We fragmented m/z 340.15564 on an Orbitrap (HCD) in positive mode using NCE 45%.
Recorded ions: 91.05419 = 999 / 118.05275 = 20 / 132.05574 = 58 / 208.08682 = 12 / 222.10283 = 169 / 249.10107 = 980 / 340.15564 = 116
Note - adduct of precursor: [M+H]+
Anyone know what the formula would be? C21H17N5
Compound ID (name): 9-benzyl-N-phenyl-9H-[1,2,4]triazolo[4,3-a]benzimidazol-3-amine
Identify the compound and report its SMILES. c1ccc(Cn2c3ccccc3n3c(Nc4ccccc4)nnc23)cc1
